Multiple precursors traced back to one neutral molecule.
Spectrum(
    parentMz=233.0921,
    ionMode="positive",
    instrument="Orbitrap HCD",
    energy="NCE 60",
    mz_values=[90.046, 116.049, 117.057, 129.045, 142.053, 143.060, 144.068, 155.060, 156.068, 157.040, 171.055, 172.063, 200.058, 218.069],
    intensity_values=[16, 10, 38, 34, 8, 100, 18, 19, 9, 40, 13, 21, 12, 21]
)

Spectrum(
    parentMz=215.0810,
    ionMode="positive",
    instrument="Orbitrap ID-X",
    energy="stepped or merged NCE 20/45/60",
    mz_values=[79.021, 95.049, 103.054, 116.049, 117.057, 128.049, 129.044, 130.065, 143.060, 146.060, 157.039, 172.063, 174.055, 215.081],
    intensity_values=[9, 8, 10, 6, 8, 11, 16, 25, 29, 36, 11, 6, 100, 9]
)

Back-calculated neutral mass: 232.0848 from 233.0921 as [M+H]+; 232.0843 from 215.0810 as [M+H-H2O]+.
- Formula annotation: C12H12N2O3
- For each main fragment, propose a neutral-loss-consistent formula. from the [M+H-H2O]+ precursor, 172.063 C10H8N2O+; 157.039 C9H5N2O+; 143.060 C9H7N2+; 103.054 C8H7+
- Structural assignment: COc1ccc(C)cc1-n1ccc(C(=O)O)n1
